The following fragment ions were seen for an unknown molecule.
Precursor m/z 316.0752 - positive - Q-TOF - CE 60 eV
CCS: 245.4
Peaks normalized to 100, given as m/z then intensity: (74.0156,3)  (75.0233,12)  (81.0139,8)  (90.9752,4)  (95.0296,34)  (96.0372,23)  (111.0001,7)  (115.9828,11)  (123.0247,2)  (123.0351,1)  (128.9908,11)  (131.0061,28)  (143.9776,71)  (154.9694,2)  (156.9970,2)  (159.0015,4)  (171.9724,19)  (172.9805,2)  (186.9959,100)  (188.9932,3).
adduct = [M+H]+
neutral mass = 315.0674
precursor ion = C14H16ClFNO4+
fragments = 186.9959 C8H5ClFO2+; 143.9776 C6H2ClFO+; 131.0061 C6H5ClF+; 96.0372 C6H5F+; 95.0296 C6H4F+
formula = C14H15ClFNO4
smiles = COc1cc(F)c(C(=O)N2CCCC(C(=O)O)C2)c(Cl)c1
